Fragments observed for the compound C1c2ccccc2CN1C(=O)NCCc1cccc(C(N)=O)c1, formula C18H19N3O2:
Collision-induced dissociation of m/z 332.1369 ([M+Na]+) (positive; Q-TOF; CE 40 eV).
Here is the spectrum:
65.039 = 0.03,
77.040 = 0.04,
91.054 = 1.00,
93.070 = 0.16,
121.065 = 0.79
Ion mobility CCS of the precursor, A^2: 180.4
